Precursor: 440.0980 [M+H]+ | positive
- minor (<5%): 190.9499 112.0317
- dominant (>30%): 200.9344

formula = C19H23BrFN3O3
precursor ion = C19H24BrFN3O3+
rdbe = 9
groups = amide, lactam, benzene ring, piperidine, aryl fluoride, aryl bromide
smiles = CC1CCNC(=O)C1NC(=O)C1CCCCN1C(=O)c1ccc(Br)c(F)c1
instrument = Orbitrap ID-X
collision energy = NCE 60%
